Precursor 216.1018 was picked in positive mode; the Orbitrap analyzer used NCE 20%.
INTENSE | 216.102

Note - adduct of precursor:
[M+H]+
Neutral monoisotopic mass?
215.0946
Formula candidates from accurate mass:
C13H13NO2 (-0.5 ppm), C5H15ClFN5O (-1.8 ppm), C8H14ClN5 (+3.5 ppm), C8H16F3NS (-4.8 ppm); 5 CHNOPSFCl formulas within 5 ppm
Molecular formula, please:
C13H13NO2
